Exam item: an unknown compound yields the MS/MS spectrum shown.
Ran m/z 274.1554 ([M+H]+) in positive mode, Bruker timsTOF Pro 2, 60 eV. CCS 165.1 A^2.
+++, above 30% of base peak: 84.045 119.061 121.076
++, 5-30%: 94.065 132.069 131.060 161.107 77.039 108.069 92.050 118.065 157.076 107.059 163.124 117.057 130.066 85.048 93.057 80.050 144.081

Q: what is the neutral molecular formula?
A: C15H19N3O2
Q: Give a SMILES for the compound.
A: O=C1CCC(C(=O)Nc2ccccc2N2CCCC2)N1
